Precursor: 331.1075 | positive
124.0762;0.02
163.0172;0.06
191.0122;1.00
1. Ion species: [M+H]+
2. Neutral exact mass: 330.0991
3. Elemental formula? C15H14F4N2O2
4. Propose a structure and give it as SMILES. c1(C(F)(F)F)cccc(F)c1C(=O)N1CCCC2C(=O)NCC21
5. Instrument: Bruker timsTOF Pro 2
6. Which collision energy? 40 eV
